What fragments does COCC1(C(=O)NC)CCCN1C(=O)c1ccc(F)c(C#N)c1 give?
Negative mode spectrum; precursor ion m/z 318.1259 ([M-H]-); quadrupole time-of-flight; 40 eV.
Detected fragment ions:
74.0040 (52), 100.0196 (711, C7H2N-), 120.0254 (999, C7H3FN-)
